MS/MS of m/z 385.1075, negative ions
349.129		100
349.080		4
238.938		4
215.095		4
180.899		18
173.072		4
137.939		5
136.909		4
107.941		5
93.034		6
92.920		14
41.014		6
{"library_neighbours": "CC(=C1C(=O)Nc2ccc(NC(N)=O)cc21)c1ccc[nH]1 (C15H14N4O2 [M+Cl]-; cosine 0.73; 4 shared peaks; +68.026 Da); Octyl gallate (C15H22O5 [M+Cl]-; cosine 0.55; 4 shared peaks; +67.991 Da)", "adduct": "[M+Cl]-", "candidate_formulas": "C19H18N4O3 (+0.6 ppm), C17H20F2N4S (+1.2 ppm), C12H24F2O9 (-2.1 ppm), C8H21ClF2N8O3 (-3.5 ppm), C14H27ClN4S2 (+4.4 ppm); 36 CHNOPSFCl formulas within 5 ppm", "formula": "C19H18N4O3", "neutral_losses": "ClH (hydrogen chloride) to 349.129", "smiles": "COc1cccc(-c2cc(NCc3ccc4c(c3)OCO4)nc(N)n2)c1", "instrument": "Orbitrap ID-X", "collision_energy": "stepped or merged NCE 15/20/60"}
